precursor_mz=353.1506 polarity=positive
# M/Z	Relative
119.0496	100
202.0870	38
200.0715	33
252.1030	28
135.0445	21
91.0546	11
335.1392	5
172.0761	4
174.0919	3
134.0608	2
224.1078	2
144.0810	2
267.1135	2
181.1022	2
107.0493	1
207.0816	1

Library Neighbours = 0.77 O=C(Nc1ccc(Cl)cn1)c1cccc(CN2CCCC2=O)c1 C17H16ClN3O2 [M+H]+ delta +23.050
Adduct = [M+H]+
Neutral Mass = 352.1423
Candidate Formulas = C13H17F5N6 (-0.5 ppm), C20H20N2O4 (+2.9 ppm), C10H18F6N6O (-3.7 ppm), C13H22F6N2S (+7.2 ppm); 73 CHNOPSFCl formulas within 10 ppm
Formula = C20H20N2O4
Fragments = 252.1030 C16H14NO2+; 202.0870 C12H12NO2+; 200.0715 C12H10NO2+; 135.0445 C8H7O2+; 119.0496 C8H7O+
Diagnostic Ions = 91.0546 = benzyl/tropylium
Smiles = c1ccc(CNC(=O)c2cccc(CN3CCCC3=O)c2)cc1C(=O)O
Instrument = Bruker timsTOF Pro 2
Collision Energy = 40 eV
Ccs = 180.1
